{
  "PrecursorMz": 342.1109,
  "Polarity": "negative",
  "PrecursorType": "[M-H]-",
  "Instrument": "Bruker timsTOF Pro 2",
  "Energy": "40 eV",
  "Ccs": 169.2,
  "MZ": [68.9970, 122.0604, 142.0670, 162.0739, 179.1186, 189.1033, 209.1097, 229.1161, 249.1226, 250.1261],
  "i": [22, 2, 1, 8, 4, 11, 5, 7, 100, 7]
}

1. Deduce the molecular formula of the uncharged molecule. C12H20F3N3O3S
2. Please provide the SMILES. CNS(=O)(=O)N1CCC(C(=O)NC(C2CC2)C(F)(F)F)CC1
3. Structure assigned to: N-(1-cyclopropyl-2,2,2-trifluoroethyl)-1-(methylsulfamoyl)piperidine-4-carboxamide
